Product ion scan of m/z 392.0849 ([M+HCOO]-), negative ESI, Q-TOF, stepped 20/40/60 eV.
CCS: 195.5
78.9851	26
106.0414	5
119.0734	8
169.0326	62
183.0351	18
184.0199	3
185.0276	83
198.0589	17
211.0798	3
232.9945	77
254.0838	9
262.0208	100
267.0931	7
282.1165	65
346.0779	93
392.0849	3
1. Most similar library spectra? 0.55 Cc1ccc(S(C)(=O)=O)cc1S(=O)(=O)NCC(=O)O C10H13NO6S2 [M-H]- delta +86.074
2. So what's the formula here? C14H21NO5S2
3. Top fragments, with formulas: 346.0779 C14H20NO5S2-; 262.0208 C9H12NO4S2-; 232.9945 C8H9O4S2-; 169.0326 C8H9O2S-; 78.9851 CH3O2S-
4. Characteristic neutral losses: CH2O2 (formic acid from the adduct) to 346.0779
5. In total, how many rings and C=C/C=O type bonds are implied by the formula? 5
6. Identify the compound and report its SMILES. S(=O)(=O)(c1cc(S(C)(=O)=O)ccc1C)N(C)CC1(O)CCC1
7. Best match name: N-[(1-hydroxycyclobutyl)methyl]-5-methanesulfonyl-N,2-dimethylbenzene-1-sulfonamide
